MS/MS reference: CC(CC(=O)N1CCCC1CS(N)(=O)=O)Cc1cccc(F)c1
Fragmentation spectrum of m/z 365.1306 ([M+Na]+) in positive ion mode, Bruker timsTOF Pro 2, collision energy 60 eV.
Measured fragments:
strong (>30%): 84.0810 109.0457
medium (5-30%): 126.0921 137.0743 262.1590
weak (<5%): 83.0735 125.0843 151.0916 152.1074 163.0966 179.0819 262.1526
